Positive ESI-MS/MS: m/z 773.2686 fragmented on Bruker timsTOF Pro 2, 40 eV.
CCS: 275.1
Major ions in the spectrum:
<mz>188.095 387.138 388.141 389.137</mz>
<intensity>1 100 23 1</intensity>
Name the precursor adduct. [2M+H]+. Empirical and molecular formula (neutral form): C20H22N2O4S. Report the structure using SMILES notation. c1(NS(=O)(=O)c2cc(C)c(OC)c(C)c2)ccc2[nH]c(CC)cc(=O)c2c1.
